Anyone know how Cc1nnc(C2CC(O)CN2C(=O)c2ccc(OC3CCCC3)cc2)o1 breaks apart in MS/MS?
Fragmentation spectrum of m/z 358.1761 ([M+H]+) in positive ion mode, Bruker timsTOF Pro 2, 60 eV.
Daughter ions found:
MZ            Relative %    annotation
=========================================
65.039        6             C5H5+
68.050        3             C4H6N+
93.034        36            C6H5O+
121.029       100           C7H5O2+
